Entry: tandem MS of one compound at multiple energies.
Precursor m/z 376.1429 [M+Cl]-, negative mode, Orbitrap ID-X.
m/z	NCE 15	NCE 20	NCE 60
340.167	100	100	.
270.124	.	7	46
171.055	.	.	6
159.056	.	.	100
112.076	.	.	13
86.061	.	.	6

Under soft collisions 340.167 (C19H22N3O3-) leads; under hard collisions 159.056 (C9H7N2O-) leads.
Fragments: 340.167 C19H22N3O3-, 270.124 C15H16N3O2-, 159.056 C9H7N2O-, 112.076 C6H10NO-
Formula: C19H23N3O3
Smiles: N1(C(=O)CCC)CCCC(C(=O)Nc2cccc3c(=O)[nH]ccc23)C1
